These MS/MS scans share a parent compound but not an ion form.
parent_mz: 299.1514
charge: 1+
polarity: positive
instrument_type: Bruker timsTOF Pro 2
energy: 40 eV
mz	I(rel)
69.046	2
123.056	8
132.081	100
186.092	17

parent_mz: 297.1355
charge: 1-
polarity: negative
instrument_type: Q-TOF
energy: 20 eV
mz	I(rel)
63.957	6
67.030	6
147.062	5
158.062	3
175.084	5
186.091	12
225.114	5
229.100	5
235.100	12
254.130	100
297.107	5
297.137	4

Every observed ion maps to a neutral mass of 298.1441 from 299.1514 as [M+H]+, 298.1428 from 297.1355 as [M-H]-.
formula	C16H18N4O2
fragments	from the [M-H]- precursor, 254.130 C15H16N3O-; 235.100 C14H11N4-; 229.100 C13H13N2O2-; 186.091 C12H12NO-; 67.030 C3H3N2-
smiles	C(=O)(CCn1cccn1)N1CCc2ccccc2C1C(N)=O
